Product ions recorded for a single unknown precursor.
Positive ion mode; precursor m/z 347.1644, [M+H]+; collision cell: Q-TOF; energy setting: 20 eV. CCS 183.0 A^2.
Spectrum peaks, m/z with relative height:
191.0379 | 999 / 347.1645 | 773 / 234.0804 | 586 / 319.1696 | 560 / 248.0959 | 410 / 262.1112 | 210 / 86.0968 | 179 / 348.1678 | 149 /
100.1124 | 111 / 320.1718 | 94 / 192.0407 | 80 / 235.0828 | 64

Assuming [M+H]+, what neutral mass results? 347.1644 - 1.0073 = 346.1571 Da.
There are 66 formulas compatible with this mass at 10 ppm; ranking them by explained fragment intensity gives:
C13H28F2N2O2S2 +3.2 ppm, 91%
C15H26N2O5S +2.5 ppm, 89%
C18H23ClN4O +3.1 ppm, 89%
No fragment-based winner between C18H23ClN4O and C13H28F2N2O2S2; C18H23ClN4O is assigned (+3.1 ppm, RDBE 9).
Fragment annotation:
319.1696 C17H24ClN4+, loss of carbon monoxide (CO)
262.1112 C14H17ClN3+, loss of C4H7NO
248.0959 C13H15ClN3+, loss of C5H9NO
234.0804 C12H13ClN3+, loss of C6H11NO
191.0379 C10H8ClN2+, loss of C8H16N2O
100.1124 C6H14N+, loss of C12H10ClN3O
86.0968 C5H12N+, loss of C13H12ClN3O
Assign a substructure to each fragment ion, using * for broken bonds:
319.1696 *CN(CCCN(*)CCC)Cc1ccn(-c2ccc(Cl)cc2)n1
262.1112 *CCCN(C*)Cc1ccn(-c2ccc(Cl)cc2)n1
191.0379 *Cc1ccn(-c2ccc(Cl)cc2)n1
100.1124 *CCCN(*)CCC
Spectrum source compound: CCCN1CCCN(Cc2ccn(-c3ccc(Cl)cc3)n2)CC1=O, C18H23ClN4O.
